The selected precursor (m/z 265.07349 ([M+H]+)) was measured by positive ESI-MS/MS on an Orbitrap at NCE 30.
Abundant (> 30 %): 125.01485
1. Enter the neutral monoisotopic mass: 264.0666
2. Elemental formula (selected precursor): C13H14ClN2O2+
3. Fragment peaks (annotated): 125.01485 C7H6Cl+
4. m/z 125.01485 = C7H6Cl+
5. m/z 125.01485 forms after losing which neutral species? C6H8N2O2
6. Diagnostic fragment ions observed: 125.01485 = chlorobenzyl
7. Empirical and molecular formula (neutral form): C13H13ClN2O2
8. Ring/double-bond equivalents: 8
9. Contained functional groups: carboxylic acid, benzene ring, pyrazole, aryl chloride
10. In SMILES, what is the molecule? Cc1nn(Cc2ccc(Cl)cc2)c(C)c1C(=O)O
